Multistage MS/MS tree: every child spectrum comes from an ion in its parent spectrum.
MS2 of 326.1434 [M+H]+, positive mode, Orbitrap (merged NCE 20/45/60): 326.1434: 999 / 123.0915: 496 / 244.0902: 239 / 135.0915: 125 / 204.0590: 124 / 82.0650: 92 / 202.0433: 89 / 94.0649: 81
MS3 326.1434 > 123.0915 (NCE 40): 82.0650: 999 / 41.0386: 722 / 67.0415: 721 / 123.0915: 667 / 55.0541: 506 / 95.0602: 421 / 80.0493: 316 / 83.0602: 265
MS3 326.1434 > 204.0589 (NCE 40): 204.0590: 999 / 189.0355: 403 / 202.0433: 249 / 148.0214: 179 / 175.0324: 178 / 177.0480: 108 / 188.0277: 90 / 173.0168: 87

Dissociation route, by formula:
C17H20N5S+ -(C10H9N3S)-> C7H11N2+
C17H20N5S+ -(C7H10N2)-> C10H10N3S+
{"formula": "C17H19N5S", "smiles": "Cc1nccn1CC1CN(c2ncnc3sc4c(c23)CCC4)C1"}
